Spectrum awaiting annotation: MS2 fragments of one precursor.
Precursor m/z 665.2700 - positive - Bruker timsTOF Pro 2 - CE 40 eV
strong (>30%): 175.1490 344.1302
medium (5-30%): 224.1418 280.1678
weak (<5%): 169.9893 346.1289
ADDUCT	[2M+Na]+
FORMULA	C17H23NO3S
SMILES	Cc1cc(C(C)(C)C)cc(C)c1CS(=O)(=O)Cc1ccon1
